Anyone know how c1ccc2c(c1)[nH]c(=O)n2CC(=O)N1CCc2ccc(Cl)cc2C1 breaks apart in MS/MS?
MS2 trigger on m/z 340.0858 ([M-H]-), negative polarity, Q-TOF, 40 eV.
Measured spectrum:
m/z:
117.0459, 133.0417, 145.0408, 173.0352
rel_int:
8, 2, 100, 5
annotation:
C7H5N2-, -, C8H5N2O-, C9H5N2O2-
